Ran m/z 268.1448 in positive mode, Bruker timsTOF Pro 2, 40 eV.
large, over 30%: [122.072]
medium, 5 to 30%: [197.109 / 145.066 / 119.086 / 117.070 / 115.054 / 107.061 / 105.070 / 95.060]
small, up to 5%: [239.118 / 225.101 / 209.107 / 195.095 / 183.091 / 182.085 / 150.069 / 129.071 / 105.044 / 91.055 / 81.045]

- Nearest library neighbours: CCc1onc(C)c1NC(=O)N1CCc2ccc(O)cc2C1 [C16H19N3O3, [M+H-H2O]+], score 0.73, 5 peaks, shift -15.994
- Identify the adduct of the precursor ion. [M+H-NH3]+
- Neutral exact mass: 284.1637
- Elemental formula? C16H20N4O
- Give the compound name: 3-[3-(aminomethyl)phenyl]-1-{1H,4H,5H,6H,7H-pyrazolo[4,3-c]pyridin-5-yl}propan-1-one
- Write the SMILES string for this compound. NCc1cccc(CCC(=O)N2CCc3[nH]ncc3C2)c1
